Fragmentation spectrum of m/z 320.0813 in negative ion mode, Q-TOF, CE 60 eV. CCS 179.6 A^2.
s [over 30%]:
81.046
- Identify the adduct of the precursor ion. [M-H]-
- Elemental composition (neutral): C15H16ClN3O3
- For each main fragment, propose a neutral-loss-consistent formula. 81.046 C4H5N2-
- Translate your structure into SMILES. COC(=O)c1cc(Cl)cc(NC(=O)CCn2cc(C)cn2)c1
